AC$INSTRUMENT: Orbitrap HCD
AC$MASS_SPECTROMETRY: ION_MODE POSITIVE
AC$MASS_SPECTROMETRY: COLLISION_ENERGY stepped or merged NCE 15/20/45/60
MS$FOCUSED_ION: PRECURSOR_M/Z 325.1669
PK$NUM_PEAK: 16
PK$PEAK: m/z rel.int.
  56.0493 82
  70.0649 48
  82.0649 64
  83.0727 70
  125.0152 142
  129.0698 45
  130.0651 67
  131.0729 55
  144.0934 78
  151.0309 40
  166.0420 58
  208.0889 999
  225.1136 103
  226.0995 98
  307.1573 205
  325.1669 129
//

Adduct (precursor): [M+H]+
Proposed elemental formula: C17H25ClN2O2
For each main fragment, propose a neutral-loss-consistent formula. 307.1573 C17H24ClN2O+, 208.0889 C12H15ClN+, 125.0152 C7H6Cl+
Are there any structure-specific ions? 125.0152 = chlorobenzyl
Structure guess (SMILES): CC(C)CNC(=O)N1CCC(C(O)c2ccc(Cl)cc2)CC1
